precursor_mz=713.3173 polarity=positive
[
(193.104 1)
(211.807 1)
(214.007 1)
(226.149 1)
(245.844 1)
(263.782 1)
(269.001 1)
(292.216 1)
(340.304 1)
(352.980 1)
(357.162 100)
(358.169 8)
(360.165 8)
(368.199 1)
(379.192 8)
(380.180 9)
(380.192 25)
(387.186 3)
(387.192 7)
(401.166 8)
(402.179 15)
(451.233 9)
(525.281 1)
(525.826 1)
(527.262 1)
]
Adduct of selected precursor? [2M+H]+
What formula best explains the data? C20H24N2O2S
Propose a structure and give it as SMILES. c1ccsc1C1(C(=O)NC2CCCc3[nH]c(=O)ccc32)CCCCC1
Instrument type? Bruker timsTOF Pro 2
CE: stepped 20/40/60 eV
CCS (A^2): 264.4
